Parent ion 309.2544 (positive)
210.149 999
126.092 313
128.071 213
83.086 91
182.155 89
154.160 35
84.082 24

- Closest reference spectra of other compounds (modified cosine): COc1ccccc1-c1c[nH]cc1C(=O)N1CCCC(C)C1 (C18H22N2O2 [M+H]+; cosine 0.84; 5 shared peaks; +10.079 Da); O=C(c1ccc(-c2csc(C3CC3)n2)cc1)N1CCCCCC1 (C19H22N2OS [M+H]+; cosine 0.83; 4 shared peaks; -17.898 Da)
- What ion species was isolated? [M+H]+
- Exact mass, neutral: 308.2464
- Formula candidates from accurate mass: C11H32N8S (+0.2 ppm), C18H32N2O2 (+2.4 ppm), C13H33ClN6 (+5.2 ppm), C11H29FN8O (+7.4 ppm), C13H30F2N6 (-9.3 ppm); 6 CHNOPSFCl formulas within 10 ppm
- Predicted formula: C18H32N2O2
- Which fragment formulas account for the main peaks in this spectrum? 210.149 C12H20NO2+, 182.155 C11H20NO+, 128.071 C6H10NO2+, 126.092 C7H12NO+, 83.086 C6H11+
- What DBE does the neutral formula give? 4
- Tentative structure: CC(C(=O)N1CCC(C)(C)C1)C(C)C(=O)N1CCC(C)(C)C1
- Which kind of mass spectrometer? Bruker timsTOF Pro 2
- Energy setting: 40 eV
- Collision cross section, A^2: 179.1
